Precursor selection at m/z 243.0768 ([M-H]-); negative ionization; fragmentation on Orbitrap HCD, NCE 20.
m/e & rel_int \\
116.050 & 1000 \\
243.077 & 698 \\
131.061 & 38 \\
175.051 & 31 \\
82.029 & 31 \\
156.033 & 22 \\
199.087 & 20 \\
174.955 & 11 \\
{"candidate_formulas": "C8H13ClN6O (+0.6 ppm), C11H14F2N2S (-2.0 ppm), C13H12N2O3 (-2.9 ppm), C5H14ClFN6O2 (-4.1 ppm); 9 CHNOPSFCl formulas within 5 ppm", "formula": "C13H12N2O3", "fragments": "131.061 C8H7N2-, 116.050 C8H6N-, 82.029 C4H4NO-", "smiles": "O=C(O)C1CCC(=O)N1Cc1cccc(C#N)c1"}
